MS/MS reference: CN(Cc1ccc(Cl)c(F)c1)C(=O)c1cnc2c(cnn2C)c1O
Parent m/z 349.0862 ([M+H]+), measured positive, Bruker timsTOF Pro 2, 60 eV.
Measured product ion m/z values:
strong (>30%): 143.007
medium (5-30%): 93.046 107.031 116.991 120.057 132.056 148.051 176.046
weak (<5%): 79.028 83.029 108.056 124.052 162.064
CCS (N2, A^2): 180.6
